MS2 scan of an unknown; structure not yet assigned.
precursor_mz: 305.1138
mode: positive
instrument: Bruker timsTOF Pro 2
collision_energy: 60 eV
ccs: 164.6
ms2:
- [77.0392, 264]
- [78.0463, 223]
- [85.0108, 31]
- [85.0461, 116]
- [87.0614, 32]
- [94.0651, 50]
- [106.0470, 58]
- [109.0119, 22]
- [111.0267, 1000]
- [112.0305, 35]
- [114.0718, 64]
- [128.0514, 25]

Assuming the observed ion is [M+H]+, M is 305.1138 - 1.0073 = 304.1065 Da.
Elemental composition C13H18F2N2O2S (+2.7 ppm, RDBE 5), picked from 49 formulas within 10 ppm.
The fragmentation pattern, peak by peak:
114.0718 C6H9FN+, loss of C7H10FNO2S
111.0267 C6H7S+, loss of C7H12F2N2O2
106.0470 C4H6F2N+, loss of C9H13NO2S
87.0614 C5H8F+, loss of C8H11FN2O2S
85.0461 C5H6F+, loss of C8H13FN2O2S
85.0108 C4H5S+, loss of C9H14F2N2O2
77.0392 C3H6FO+, loss of C10H13FN2OS
Putative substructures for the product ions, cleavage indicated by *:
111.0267 *Cc1ccc(C)s1
85.0108 *c1ccc(*)s1
The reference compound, Cc1ccc(CNC(=O)N2CCC(F)(F)C(CO)C2)s1, has the formula C13H18F2N2O2S.
